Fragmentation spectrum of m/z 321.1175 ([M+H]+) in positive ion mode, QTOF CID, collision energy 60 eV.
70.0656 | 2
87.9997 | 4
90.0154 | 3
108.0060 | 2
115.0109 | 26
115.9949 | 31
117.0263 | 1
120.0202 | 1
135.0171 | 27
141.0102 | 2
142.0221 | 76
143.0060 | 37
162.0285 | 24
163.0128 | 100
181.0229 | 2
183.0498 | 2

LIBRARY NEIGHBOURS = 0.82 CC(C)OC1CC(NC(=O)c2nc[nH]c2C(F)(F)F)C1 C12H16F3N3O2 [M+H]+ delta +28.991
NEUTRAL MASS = 320.1096
FORMULA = C12H15F3N4O3
SMILES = CCOC(=O)N1CCC(NC(=O)c2nc[nH]c2C(F)(F)F)C1
